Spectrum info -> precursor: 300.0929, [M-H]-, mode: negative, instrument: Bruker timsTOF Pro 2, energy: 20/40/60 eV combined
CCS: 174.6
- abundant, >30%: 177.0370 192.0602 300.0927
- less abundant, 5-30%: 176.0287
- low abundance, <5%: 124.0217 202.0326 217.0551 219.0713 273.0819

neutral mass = 301.0997
precursor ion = C14H14N5OS-
fragments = 192.0602 C9H10N3S-; 176.0287 C8H6N3S-
formula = C14H15N5OS
rdbe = 10
groups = aniline nitrogen; thiophene; pyrimidine
name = 6-[({6-ethyl-2-methylthieno[2,3-d]pyrimidin-4-yl}amino)methyl]-2,3-dihydropyridazin-3-one
smiles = CCc1cc2c(NCc3ccc(=O)[nH]n3)nc(C)nc2s1
